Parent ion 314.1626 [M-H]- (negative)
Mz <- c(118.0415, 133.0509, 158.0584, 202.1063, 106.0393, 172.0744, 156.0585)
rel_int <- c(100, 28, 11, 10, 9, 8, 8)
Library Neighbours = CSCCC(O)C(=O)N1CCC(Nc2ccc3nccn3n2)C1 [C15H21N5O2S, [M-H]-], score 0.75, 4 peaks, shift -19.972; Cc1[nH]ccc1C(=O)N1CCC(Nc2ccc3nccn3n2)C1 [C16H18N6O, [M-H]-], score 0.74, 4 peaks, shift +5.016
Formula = C16H21N5O2
Groups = amide; pyrrolidine; imidazole
Smiles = C1(C(=O)N2CCC(Nc3ccc4nccn4n3)C2)CCCCO1
Instrument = Bruker timsTOF Pro 2
Collision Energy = 60 eV
Ccs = 180.5
